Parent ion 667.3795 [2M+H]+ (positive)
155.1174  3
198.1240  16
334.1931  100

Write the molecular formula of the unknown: C18H24FN3O2
Give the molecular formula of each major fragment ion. 198.1240 C9H16N3O2+, 155.1174 C8H15N2O+
Structure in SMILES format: Cc1ccc(C(C)NC(=O)NCC2CC(=O)N(C3CC3)C2)cc1F
Instrument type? Bruker timsTOF Pro 2
CE: 20 eV
CCS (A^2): 249.9
